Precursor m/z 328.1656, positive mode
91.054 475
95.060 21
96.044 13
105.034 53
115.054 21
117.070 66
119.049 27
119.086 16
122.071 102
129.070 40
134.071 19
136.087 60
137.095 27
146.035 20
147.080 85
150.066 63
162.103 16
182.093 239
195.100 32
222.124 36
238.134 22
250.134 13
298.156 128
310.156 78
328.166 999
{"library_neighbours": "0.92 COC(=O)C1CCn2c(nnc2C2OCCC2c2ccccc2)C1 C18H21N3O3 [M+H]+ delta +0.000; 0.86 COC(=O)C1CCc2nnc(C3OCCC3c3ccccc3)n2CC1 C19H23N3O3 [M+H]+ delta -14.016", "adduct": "[M+H]+", "formula": "C18H21N3O3", "precursor_ion": "C18H22N3O3+", "fragments": "298.156 C17H20N3O2+, 182.093 C8H12N3O2+, 91.054 C7H7+", "neutral_losses": "CH2O (formaldehyde) to 298.156", "smiles": "COC(=O)C1CCc2nnc(C3OCCC3c3ccccc3)n2C1", "instrument": "Orbitrap ID-X", "collision_energy": "stepped or merged NCE 20/45/60"}
